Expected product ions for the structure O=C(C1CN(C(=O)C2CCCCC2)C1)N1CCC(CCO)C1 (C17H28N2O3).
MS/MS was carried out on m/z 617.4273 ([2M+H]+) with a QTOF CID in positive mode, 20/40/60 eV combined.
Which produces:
110.060 0.03 C6H8NO+
128.107 0.19 C7H14NO+
170.119 0.08 C9H16NO2+
199.144 0.08 C10H19N2O2+
199.151 0.02
200.128 0.15
208.134 0.06 C12H18NO2+
309.218 1.00 C17H29N2O3+
